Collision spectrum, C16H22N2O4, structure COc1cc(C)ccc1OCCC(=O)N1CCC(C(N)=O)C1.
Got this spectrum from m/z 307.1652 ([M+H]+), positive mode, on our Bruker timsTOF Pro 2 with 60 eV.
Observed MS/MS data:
(136.0520 : 100)
(98.0601 : 74)
(135.0444 : 59)
(70.0647 : 37)
(91.0541 : 21)
(86.0597 : 21)
(96.0444 : 18)
(124.0394 : 15)
(68.0489 : 11)
(69.0331 : 8)
(77.0378 : 8)
(115.0864 : 8)
(78.0463 : 8)
(96.0813 : 7)
(106.0414 : 7)
(123.0796 : 6)
(126.0917 : 6)
(141.1013 : 3)
(108.0573 : 3)
(105.0335 : 2)
